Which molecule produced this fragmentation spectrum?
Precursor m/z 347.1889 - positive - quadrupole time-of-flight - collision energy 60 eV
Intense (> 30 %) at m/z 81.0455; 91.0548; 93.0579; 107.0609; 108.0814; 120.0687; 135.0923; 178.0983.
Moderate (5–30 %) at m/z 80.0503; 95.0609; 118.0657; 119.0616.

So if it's [M+H]+, the molecule itself is 347.1889 - 1.0073 = 346.1816 Da.
Mass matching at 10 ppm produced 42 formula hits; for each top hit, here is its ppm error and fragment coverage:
C10H22N10O4 -2.7 ppm, 100%
C18H23FN4O2 +3.2 ppm, 100%
C21H22N4O +6.5 ppm, 100%
No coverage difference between C18H23FN4O2 and C10H22N10O4 was observed; formula = C18H23FN4O2 (+3.2 ppm, RDBE 9).
Subformula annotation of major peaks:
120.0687 C7H8N2+, loss of C11H16FN2O2
107.0609 C6H7N2+, loss of C12H17FN2O2
95.0609 C5H7N2+, loss of C13H17FN2O2
The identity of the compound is COC(CNC(=O)N1CCC(c2c[nH]cn2)CC1)c1ccc(F)cc1, formula C18H23FN4O2.
